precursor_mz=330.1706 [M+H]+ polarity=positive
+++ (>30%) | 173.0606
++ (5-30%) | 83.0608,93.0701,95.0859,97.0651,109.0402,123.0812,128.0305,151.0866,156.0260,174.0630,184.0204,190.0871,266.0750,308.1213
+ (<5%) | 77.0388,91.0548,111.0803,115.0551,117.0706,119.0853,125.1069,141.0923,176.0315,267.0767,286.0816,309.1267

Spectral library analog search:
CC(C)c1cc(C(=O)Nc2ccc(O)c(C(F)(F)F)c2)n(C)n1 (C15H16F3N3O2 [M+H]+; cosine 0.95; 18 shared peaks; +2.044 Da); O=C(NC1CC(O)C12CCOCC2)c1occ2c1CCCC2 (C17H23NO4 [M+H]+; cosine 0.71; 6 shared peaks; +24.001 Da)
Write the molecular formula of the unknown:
C19H23NO4
To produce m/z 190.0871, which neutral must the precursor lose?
C8H12O2
Characteristic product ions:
77.0388 = phenyl
Predicted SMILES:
Cc1c(C(=O)NC2CCOC23CCOCC3)oc2c(C)cccc12
Instrument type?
Bruker timsTOF Pro 2
Which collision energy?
40 eV
CCS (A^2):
180.0
